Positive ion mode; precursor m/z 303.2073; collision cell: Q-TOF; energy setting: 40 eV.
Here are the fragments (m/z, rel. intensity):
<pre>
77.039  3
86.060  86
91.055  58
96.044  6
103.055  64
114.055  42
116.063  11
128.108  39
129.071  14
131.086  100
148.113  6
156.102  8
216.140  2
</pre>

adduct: [M+H]+
formula: C18H26N2O2
smiles: CC(C)NC(=O)CCCC(=O)NCC1(c2ccccc2)CC1
